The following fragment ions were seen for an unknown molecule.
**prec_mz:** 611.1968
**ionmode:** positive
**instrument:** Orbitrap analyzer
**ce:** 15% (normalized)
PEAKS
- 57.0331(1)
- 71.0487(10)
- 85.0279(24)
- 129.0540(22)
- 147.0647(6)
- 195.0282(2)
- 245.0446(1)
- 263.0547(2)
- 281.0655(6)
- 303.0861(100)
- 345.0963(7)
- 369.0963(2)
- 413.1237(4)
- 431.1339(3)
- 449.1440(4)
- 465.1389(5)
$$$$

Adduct [M+H]+ -> M = 611.1968 - 1.0073 = 610.1895 Da
We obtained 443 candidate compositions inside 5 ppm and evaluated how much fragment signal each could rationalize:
C22H27FN10O10 -0.1 ppm, 100%
C29H33ClF2N2O8 +0.3 ppm, 100%
C26H30N10O4S2 +0.4 ppm, 100%
C28H34O15 -0.4 ppm, 100%
Result: C28H34O15 (-0.4 ppm, RDBE 12). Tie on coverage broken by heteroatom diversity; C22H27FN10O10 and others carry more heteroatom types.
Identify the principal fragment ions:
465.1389 C22H25O11+, loss of an anhydro-deoxyhexose (C6H10O4)
413.1237 C22H21O8+, loss of C6H14O7
345.0963 C18H17O7+, loss of C10H18O8
303.0861 C16H15O6+, loss of C12H20O9
281.0655 C13H13O7+, loss of C15H22O8
147.0647 C6H11O4+, loss of C22H24O11
129.0540 C6H9O3+, loss of C22H26O12
85.0279 C4H5O2+, loss of C24H30O13
71.0487 C4H7O+, loss of C24H28O14
Pathway/superclass/class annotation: Shikimates and Phenylpropanoids; Flavonoids
Our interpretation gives hesperidin (C28H34O15): COc1ccc(C2CC(=O)c3c(O)cc(OC4OC(COC5OC(C)C(O)C(O)C5O)C(O)C(O)C4O)cc3O2)cc1O
